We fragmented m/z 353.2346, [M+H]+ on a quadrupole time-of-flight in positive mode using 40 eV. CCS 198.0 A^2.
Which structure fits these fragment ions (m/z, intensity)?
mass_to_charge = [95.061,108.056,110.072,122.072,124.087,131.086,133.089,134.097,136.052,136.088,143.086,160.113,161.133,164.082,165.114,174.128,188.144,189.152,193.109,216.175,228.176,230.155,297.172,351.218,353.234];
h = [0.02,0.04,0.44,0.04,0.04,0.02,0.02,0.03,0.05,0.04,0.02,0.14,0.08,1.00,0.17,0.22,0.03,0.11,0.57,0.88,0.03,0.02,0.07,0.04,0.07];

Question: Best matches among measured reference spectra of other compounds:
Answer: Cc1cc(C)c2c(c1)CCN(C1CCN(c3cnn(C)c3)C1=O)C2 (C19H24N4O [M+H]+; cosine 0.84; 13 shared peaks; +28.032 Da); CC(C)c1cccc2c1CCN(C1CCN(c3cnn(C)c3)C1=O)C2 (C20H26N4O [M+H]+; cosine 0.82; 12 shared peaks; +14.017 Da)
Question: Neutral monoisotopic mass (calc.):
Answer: 352.2263
Question: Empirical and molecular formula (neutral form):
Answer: C21H28N4O
Question: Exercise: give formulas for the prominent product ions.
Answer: 216.175 C15H22N+, 193.109 C9H13N4O+, 189.152 C13H19N+, 174.128 C12H16N+, 165.114 C8H13N4+, 164.082 C8H10N3O+, 160.113 C11H14N+, 110.072 C5H8N3+
Question: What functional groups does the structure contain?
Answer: lactam, tertiary amine, benzene ring, pyrazole
Question: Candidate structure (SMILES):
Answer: Cn1cc(N2CCC(N3CCc4ccc(C(C)(C)C)cc4C3)C2=O)cn1
